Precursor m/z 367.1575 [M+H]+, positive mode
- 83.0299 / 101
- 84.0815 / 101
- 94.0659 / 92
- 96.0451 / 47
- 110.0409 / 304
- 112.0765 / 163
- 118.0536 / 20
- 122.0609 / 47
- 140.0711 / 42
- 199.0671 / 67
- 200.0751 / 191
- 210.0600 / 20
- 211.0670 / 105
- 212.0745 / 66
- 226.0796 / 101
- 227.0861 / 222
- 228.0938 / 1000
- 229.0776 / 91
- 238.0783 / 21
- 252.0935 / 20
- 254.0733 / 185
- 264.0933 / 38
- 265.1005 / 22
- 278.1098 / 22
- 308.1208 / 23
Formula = C20H19FN4O2
Diagnostic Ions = 84.0815 = tetrahydropyridinium (piperidine type)
Smiles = C1CC(C(=O)Nc2ccc(-c3nc4cc(F)ccc4[nH]3)cc2)CC(=O)N1C
Instrument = Bruker timsTOF Pro 2
Collision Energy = 60 eV
